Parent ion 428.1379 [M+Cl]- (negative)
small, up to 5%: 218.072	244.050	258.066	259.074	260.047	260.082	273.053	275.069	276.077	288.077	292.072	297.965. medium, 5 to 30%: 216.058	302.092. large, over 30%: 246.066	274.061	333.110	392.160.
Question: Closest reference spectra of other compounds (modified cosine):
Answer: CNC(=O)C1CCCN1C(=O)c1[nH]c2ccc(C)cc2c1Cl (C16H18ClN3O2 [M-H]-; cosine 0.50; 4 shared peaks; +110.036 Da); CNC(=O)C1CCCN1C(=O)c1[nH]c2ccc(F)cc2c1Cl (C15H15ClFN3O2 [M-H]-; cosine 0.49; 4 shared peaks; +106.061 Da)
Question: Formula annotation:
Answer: C22H23N3O4
Question: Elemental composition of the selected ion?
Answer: C22H23ClN3O4-
Question: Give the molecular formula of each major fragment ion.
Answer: 392.160 C22H22N3O4-; 274.061 C16H8N3O2-; 246.066 C15H8N3O-
Question: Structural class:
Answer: Organoheterocyclic compounds > Diazanaphthalenes > Benzodiazines
Question: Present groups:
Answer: methoxy; aniline nitrogen; benzene ring; pyrimidine; alkyne
Question: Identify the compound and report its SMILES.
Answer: C#Cc1cccc(Nc2ncnc3cc(OCCOC)c(OCCOC)cc23)c1
Question: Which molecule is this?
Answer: Erlotinib
Question: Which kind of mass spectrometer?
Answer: Orbitrap ID-X, MSn scans merged into one pseudo-MS2
Question: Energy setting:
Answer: merged NCE 15/20/40/60
